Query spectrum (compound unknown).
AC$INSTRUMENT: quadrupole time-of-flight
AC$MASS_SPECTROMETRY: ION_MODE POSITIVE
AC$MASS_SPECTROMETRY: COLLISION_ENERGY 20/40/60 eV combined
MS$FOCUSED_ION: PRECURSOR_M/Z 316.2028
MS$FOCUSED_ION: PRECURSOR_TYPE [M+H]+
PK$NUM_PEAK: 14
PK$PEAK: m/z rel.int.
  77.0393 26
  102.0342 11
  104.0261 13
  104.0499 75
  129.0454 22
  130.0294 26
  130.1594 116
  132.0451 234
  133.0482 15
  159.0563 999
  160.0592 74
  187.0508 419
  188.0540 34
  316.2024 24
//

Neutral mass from [M+H]+: 316.2028 - 1.0073 = 315.1955 Da.
Note: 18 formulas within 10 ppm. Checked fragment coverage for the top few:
C10H27ClFN7O +1.8 ppm, 54%
C9H27FN7O2P +2.3 ppm, 76%
C18H25N3O2 +2.7 ppm, 94%
C13H26ClN7 +5.4 ppm, 88%
Best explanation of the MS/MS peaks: C18H25N3O2 (+2.7 ppm, RDBE 8).
Fragment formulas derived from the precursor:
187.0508 C10H7N2O2+, loss of C8H19N
159.0563 C9H7N2O+, loss of C9H19NO
130.1594 C8H20N+, loss of C10H6N2O2
Substructure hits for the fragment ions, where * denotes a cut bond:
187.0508 *C(=O)Cn1ncc2ccccc2c1=O
159.0563 *Cn1ncc2ccccc2c1=O
130.1594 *N(CC(C)C)CC(C)C
Conclusion: N,N-bis(2-methylpropyl)-2-(1-oxo-1,2-dihydrophthalazin-2-yl)acetamide, C18H25N3O2, CC(C)CN(CC(C)C)C(=O)Cn1ncc2ccccc2c1=O.
